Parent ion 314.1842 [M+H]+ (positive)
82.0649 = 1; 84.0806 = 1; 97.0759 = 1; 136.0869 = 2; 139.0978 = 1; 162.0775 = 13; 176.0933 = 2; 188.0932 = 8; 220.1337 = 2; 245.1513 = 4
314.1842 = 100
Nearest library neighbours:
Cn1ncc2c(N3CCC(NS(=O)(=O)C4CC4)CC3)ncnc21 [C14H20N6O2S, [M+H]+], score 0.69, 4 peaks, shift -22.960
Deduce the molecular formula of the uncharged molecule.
C14H19N9
Main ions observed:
245.1513 C12H17N6+; 188.0932 C9H10N5+; 162.0775 C7H8N5+
Neutral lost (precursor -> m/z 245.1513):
C2H3N3
Functional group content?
tertiary amine
Compound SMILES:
n1(CCN(C)C2CN(c3ccc4nnc(C)n4n3)C2)ccnn1
Instrument:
Orbitrap ID-X
Collision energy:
NCE 20
